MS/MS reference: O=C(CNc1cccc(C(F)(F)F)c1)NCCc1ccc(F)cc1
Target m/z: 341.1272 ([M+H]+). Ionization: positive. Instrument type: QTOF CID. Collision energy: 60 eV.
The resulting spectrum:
abundant | 103.0546 [C8H7+]; 127.0358 [C7H5F2+]; 145.0263 [C7H4F3+]; 174.0530 [C8H7F3N+]
less abundant | 77.0389 [C6H5+]; 104.0527; 105.0575 [C7H7N+]; 123.0610 [C8H8F+]; 134.0408; 154.0465 [C8H6F2N+]
low abundance | 95.0297 [C6H4F+]; 147.0406 [C7H6F3+]
Ion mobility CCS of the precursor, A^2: 177.4
